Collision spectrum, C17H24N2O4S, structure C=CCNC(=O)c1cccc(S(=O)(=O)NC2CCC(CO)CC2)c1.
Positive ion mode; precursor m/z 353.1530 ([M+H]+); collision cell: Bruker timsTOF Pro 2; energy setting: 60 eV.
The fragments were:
{115.0543, 100}
{75.0228, 98}
{184.0085, 98}
{108.0443, 65}
{156.0117, 52}
{91.0546, 48}
{109.0285, 48}
{95.0856, 47}
Ion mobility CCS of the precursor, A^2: 183.4
